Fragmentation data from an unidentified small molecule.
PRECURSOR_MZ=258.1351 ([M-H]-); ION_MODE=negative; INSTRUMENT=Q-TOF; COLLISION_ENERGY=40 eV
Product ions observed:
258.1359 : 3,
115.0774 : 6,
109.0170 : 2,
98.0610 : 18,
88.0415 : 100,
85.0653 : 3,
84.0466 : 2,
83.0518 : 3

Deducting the [M-H]- adduct from the precursor gives 258.1351 + 1.0073 = 259.1424 Da.
Searched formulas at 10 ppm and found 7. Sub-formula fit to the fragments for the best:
C12H21NO5 +1.6 ppm, 100%
C10H18FN5O2 -8.0 ppm, 100%
C11H22N3O2P -10.0 ppm, 100%
Tied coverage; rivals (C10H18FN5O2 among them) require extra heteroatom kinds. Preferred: C12H21NO5, +1.6 ppm, RDBE 3.
Peak-by-peak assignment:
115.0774 C6H11O2-, loss of C6H9NO3
98.0610 C5H8NO-, loss of C7H12O4
88.0415 C3H6NO2-, loss of C9H14O3
85.0653 C5H9O-, loss of C7H11NO4
83.0518 C5H7O-, loss of C7H13NO4
Substructures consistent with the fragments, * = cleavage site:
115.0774 *OCC1CCCCO1
98.0610 *C(C)NC(=O)C(*)C
88.0415 *NC(C)C(=O)O
85.0653 *C1CCCCO1
Structure: CC(NC(=O)C(C)OCC1CCCCO1)C(=O)O (C12H21NO5).
